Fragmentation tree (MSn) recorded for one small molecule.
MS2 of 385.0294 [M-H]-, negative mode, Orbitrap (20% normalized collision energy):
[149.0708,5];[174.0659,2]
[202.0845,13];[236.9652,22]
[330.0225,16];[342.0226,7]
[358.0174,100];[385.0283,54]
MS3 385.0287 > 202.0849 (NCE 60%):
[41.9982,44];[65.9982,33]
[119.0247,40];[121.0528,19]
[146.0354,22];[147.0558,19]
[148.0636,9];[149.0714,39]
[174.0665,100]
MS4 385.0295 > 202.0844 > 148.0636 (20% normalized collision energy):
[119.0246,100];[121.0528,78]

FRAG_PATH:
C17H14BrN4O2- -(C7H4BrO)-> C10H10N4O- -(C2H2N2)-> C8H8N2O-
Q: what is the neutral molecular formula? C17H15BrN4O2
Structure, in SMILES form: n1(CC(=O)c2ccc(Br)cc2)c2c(c(=O)n3ncnc13)CCCC2
Substance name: 4-[2-(4-bromophenyl)-2-oxoethyl]-5,6,7,8-tetrahydro[1,2,4]triazolo[5,1-b]quinazolin-9(4H)-one
